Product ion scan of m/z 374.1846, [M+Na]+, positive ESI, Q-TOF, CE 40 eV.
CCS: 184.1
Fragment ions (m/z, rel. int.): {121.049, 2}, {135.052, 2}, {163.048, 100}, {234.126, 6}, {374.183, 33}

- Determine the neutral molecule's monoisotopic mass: 351.1947
- Possible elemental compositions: C18H26FN3O3 (-1.3 ppm), C12H27FN7O2P (+1.7 ppm), C21H25N3O2 (+2.0 ppm), C20H30ClNO2 (-3.2 ppm), C17H31ClFNO3 (-6.5 ppm); 32 CHNOPSFCl formulas within 10 ppm
- What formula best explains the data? C21H25N3O2
- Product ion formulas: 234.126 C15H17NNa+, 163.048 C6H8N2NaO2+
- Canonical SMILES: c1cccc2cc(CC3CCCN3C(=O)NC3CCN(C)C3=O)ccc12
- Exam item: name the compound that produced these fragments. N-(1-methyl-2-oxopyrrolidin-3-yl)-2-[(naphthalen-2-yl)methyl]pyrrolidine-1-carboxamide
